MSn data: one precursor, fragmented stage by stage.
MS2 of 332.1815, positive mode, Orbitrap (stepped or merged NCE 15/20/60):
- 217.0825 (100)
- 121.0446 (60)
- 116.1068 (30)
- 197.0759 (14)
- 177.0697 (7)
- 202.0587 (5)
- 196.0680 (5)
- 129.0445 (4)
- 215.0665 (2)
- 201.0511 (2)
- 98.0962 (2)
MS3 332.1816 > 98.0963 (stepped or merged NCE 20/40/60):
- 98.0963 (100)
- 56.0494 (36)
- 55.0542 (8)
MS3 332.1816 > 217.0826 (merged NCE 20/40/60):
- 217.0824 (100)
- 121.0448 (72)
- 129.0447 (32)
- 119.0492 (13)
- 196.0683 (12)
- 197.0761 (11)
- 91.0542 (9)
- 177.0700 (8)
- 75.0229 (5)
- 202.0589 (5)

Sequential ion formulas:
C20H24F2NO+ -(C14H12F2O)-> C6H12N+
C20H24F2NO+ -(C6H13NO)-> C14H11F2+
1. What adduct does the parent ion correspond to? [M+H]+
2. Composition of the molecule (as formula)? C20H23F2NO
3. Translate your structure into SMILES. CC(OCCN1CCCC1)(c1ccc(F)cc1)c1ccc(F)cc1
